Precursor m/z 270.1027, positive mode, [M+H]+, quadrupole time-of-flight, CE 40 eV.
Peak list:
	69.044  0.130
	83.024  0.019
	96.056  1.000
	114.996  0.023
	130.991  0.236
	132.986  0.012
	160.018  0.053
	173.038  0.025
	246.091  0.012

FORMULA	C10H15N5O2S
SMILES	S(=O)(=O)(Nc1ccnn1C)c1cnn(C(C)C)c1
